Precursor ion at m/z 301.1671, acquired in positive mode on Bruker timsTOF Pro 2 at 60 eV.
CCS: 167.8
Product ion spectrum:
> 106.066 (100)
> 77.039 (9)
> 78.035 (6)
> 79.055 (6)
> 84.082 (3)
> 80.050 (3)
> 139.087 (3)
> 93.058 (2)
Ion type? [M+H]+. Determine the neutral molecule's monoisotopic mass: 300.1586. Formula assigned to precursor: C16H21N4O2+. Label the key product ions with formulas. 106.066 C7H8N+; 84.082 C5H10N+; 78.035 C5H4N+; 77.039 C6H5+. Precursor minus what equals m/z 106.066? C9H13N3O2. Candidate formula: C16H20N4O2. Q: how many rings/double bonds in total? 9. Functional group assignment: amide; pyridine; piperidine. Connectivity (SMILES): Cc1noc(C2CCCN(C(=O)CCc3ccncc3)C2)n1.
